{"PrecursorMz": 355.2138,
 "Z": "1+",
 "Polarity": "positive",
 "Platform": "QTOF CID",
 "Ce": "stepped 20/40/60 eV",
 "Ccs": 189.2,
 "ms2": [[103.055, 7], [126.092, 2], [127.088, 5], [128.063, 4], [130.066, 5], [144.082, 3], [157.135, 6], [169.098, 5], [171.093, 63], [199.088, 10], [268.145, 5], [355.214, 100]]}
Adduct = [M+H]+
Neutral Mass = 354.2056
Precursor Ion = C20H27N4O2+
Neutral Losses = C4H9NO (morpholine) to 268.145
Formula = C20H26N4O2
Rdbe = 10
Groups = amide; tertiary amine; benzene ring; morpholine; pyrrolidine; pyrazole
Smiles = O=C(Cn1cc(-c2ccccc2)c(C)n1)N1CCC(N2CCOCC2)C1
